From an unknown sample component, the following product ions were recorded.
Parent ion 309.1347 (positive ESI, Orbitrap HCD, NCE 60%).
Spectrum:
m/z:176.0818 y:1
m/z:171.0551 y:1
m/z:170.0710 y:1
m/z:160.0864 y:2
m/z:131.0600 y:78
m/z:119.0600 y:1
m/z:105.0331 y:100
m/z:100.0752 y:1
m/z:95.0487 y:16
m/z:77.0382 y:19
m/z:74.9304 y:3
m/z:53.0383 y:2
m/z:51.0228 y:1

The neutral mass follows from [M+H]+ as 309.1347 - 1.0073 = 308.1274 Da.
18 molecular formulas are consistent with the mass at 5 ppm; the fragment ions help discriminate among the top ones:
C8H18FN8O2P 0.0 ppm, 64%
C17H16N4O2 +0.3 ppm, 99%
C14H17FN4O3 -3.4 ppm, 99%
Candidate C17H16N4O2 preferred (+0.3 ppm, RDBE 12); candidates such as C14H17FN4O3 achieve the same coverage only with more heteroatom kinds.
Given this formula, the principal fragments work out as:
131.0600 C8H7N2+, loss of C9H10N2O2
105.0331 C7H5O+, loss of C10H12N4O; benzoyl
77.0382 C6H5+, loss of C11H12N4O2; phenyl
We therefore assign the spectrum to NC(=O)Cn1c(CNC(=O)c2ccccc2)nc2ccccc21, a compound of formula C17H16N4O2.
